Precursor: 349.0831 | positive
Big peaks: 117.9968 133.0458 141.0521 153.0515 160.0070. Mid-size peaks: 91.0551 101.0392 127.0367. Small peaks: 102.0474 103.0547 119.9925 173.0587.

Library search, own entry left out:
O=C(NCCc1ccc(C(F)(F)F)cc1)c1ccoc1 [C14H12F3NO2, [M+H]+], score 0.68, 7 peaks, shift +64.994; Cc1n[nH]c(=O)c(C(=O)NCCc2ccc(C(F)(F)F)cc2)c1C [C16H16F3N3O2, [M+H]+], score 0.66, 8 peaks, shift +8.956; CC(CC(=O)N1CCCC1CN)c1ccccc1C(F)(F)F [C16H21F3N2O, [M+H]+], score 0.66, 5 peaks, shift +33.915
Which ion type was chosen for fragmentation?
[M+H]+
Which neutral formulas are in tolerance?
C14H15F3N2O3S (+0.8 ppm), C11H16N4O7S (+5.3 ppm), C10H11F3N8OS (+8.5 ppm), C11H19F3N2O3S2 (-8.9 ppm); 115 CHNOPSFCl formulas within 10 ppm
Which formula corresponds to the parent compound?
C14H15F3N2O3S
Assign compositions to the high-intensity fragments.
160.0070 C5H6NO3S+; 153.0515 C9H7F2+; 103.0547 C8H7+
SMILES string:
Cc1noc(C)c1S(=O)(=O)NCCc1ccc(C(F)(F)F)cc1
Instrument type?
Bruker timsTOF Pro 2
Which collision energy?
60 eV
Collision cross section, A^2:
161.7
